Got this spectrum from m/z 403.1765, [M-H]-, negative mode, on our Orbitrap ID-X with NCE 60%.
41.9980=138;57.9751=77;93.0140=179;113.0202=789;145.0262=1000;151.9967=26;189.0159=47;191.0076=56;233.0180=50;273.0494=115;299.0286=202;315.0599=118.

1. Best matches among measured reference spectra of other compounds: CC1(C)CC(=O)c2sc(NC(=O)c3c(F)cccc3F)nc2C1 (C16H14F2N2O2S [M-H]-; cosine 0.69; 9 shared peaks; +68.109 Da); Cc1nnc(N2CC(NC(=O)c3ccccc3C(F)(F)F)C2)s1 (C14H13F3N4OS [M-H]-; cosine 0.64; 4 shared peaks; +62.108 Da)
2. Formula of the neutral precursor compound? C21H23F3N4O
3. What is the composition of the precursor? C21H22F3N4O-
